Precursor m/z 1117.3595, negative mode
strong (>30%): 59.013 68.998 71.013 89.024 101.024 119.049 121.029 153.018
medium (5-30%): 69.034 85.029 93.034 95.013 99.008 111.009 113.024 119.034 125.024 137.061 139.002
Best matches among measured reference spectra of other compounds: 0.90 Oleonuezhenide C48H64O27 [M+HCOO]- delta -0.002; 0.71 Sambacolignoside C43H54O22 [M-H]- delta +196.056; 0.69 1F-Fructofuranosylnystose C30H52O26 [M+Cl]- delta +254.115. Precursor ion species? [M+HCOO]-. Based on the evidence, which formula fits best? C48H64O27. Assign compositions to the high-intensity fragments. 153.018 C7H5O4-, 113.024 C5H5O3-, 101.024 C4H5O3-, 89.024 C3H5O3-, 85.029 C4H5O2-, 71.013 C3H3O2-, 68.998 C3HO2-, 59.013 C2H3O2-. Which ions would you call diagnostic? 113.024 = hexuronic-acid or hexose ring fragment; 59.013 = acetate or sugar cross-ring ion. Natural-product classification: Terpenoids / Monoterpenoids. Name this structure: GI-3. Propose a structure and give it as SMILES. CC=C1C(OC2OC(CO)C(O)C(O)C2O)OC=C(C(=O)OC)C1CC(=O)OCC1OC(OCCc2ccc(OC(=O)CC3C(C(=O)OC)=COC(OC4OC(CO)C(O)C(O)C4O)C3=CC)cc2)C(O)C(O)C1O. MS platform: Orbitrap ID-X. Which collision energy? 60% (normalized).
